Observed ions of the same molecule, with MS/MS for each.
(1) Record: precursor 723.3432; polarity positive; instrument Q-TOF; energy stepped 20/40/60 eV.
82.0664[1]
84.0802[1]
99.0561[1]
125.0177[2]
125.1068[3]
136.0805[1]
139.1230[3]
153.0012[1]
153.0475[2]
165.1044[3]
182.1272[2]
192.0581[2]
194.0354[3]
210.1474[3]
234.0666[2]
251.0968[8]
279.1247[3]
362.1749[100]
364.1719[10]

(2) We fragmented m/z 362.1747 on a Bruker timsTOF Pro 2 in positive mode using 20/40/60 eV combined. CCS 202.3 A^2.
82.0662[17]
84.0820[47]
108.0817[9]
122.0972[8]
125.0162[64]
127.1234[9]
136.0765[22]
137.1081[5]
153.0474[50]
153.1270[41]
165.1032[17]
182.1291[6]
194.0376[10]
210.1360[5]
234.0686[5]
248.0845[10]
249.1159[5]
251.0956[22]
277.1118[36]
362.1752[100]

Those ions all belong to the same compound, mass 361.1680 from 723.3432 as [2M+H]+, 361.1674 from 362.1747 as [M+H]+.
FORMULA: C18H24ClN5O
FRAGMENTS: from the [2M+H]+ precursor, 362.1749 C18H25ClN5O+
SMILES: Cc1c(C(=O)NC(C)(C)c2cccc(Cl)c2)nnn1C1CCNCC1
